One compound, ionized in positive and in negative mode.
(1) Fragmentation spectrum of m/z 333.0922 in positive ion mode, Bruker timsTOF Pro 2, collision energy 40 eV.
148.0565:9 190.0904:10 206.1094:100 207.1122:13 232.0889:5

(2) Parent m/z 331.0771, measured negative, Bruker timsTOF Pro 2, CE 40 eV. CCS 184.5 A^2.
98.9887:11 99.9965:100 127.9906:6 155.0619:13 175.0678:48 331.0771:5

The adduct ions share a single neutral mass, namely 332.0849 from 333.0922 as [M+H]+, 332.0844 from 331.0771 as [M-H]-.
Identify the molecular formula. C16H14ClFN4O
Assign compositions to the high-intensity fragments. from the [M-H]- precursor, 175.0678 C10H8FN2-, 155.0619 C10H7N2-, 127.9906 C5H3ClNO-, 99.9965 C4H3ClN-, 98.9887 C4H2ClN-
Propose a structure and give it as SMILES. Cc1nccn1-c1ccc(CNC(=O)c2cc(Cl)c[nH]2)cc1F
